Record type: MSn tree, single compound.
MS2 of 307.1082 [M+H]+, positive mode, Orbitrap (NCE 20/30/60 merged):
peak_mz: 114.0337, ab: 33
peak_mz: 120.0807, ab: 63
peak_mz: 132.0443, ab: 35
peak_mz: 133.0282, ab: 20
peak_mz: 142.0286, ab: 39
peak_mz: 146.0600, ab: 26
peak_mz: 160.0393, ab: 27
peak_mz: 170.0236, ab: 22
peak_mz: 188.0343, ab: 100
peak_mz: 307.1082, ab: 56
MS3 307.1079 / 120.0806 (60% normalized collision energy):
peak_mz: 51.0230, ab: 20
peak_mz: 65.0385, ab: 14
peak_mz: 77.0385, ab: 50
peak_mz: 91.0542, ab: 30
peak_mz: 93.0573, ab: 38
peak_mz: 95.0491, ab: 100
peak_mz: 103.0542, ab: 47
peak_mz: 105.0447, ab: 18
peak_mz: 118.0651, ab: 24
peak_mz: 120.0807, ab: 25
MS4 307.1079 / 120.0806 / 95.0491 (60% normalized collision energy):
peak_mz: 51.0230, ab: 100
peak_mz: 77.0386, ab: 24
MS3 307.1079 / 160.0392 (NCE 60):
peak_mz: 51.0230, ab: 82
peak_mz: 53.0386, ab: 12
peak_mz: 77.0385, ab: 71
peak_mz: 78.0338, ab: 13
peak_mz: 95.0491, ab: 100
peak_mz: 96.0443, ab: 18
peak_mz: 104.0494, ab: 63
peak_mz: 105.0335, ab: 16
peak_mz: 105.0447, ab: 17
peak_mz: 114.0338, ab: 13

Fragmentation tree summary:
C18H15N2O3+, minus C10H5NO3 gives C8H10N+
C18H15N2O3+, minus C9H9NO gives C9H6NO2+
Formula: C18H14N2O3
Class: Cinnamic acids and derivatives / Hydroxycinnamic acids and derivatives
Smiles: N#CC(=Cc1ccc(O)c(O)c1)C(=O)N1CCc2ccccc21
Name: Tyrphostin AG 528
